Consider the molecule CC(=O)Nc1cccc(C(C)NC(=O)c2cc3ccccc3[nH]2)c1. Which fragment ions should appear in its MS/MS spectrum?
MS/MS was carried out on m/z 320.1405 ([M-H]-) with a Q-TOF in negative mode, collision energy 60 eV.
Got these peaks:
strong (>30%): 116.051 [C8H6N-] 118.067 [C8H8N-]
medium (5-30%): 115.042 [C8H5N-] 160.078 [C10H10NO-]
weak (<5%): 92.052 [C6H6N-]
